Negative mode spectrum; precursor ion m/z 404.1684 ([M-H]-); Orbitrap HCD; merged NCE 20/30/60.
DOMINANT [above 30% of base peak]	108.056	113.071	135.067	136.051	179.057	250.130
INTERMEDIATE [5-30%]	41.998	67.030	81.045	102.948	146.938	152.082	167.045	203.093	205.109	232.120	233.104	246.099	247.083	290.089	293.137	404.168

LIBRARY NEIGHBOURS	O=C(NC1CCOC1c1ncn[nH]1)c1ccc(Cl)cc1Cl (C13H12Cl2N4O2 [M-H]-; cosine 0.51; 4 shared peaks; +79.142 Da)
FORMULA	C17H23N7O5
DIAGNOSTIC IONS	41.998 = cyanate
CLASS	Carboxylic acids and derivatives / Amino acids, peptides, and analogues
NAME	Taltirelin
SMILES	N1C(=O)N(C)C(=O)CC1C(=O)NC(Cc1cnc[nH]1)C(=O)N1CCCC1C(N)=O
